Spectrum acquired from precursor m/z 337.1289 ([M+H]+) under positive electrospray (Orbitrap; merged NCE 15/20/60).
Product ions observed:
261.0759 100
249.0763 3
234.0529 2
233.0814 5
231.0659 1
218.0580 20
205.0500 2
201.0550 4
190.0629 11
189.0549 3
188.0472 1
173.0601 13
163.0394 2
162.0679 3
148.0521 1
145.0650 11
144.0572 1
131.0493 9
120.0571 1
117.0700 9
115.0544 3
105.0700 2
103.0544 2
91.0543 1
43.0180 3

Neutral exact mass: 336.1209. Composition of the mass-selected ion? C17H21O7+. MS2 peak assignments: 261.0759 C14H13O5+; 218.0580 C12H10O4+; 173.0601 C11H9O2+. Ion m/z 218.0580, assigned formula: C12H10O4+. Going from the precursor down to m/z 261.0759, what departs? C3H8O2. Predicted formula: C17H20O7. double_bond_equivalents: 8. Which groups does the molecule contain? aldehyde; phenol; methoxy; benzene ring. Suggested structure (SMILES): COCCOCCc1c(C)c2cc(OC)c(O)c(C=O)c2oc1=O.
